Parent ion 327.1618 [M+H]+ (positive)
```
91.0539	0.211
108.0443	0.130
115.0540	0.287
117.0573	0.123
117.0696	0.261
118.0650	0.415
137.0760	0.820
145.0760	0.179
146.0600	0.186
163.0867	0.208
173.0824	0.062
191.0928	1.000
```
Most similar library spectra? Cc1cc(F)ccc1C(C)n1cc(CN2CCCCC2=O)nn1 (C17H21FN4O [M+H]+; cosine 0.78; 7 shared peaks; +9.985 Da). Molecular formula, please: C18H19FN4O. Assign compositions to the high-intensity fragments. 191.0928 C9H11N4O+; 173.0824 C9H9N4+; 137.0760 C9H10F+; 117.0696 C9H9+; 115.0540 C9H7+; 108.0443 C6H6NO+; 91.0539 C7H7+. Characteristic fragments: 91.0539 = benzyl/tropylium. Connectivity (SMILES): Cc1cc(F)ccc1C(C)n1cc(CC(O)c2ccccn2)nn1. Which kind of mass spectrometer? Orbitrap ID-X. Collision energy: stepped or merged NCE 15/20/30/60.
